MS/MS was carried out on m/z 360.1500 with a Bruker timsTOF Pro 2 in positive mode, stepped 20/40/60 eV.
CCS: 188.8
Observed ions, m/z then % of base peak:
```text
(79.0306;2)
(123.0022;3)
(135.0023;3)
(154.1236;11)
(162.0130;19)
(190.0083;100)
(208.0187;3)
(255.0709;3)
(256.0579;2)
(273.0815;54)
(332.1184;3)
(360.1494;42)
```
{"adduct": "[M+H]+", "formula": "C17H21N5O2S", "smiles": "C1COCCN1C1CCN(C(=O)c2csc(-c3cnccn3)n2)C1C"}
